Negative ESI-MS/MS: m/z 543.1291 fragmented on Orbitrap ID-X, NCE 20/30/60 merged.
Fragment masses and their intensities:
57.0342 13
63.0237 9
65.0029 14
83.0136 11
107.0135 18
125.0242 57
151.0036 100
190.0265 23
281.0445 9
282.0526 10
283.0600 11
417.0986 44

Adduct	[M-H]-
Formula	C30H24O10
Class	Phenylpropanoids and polyketides > Flavonoids > Biflavonoids and polyflavonoids
Smiles	O=C1c2c(O)cc(O)cc2OC(c2ccc(O)cc2)C1c1c(O)cc(O)c2c1OC(c1ccc(O)cc1)C(O)C2
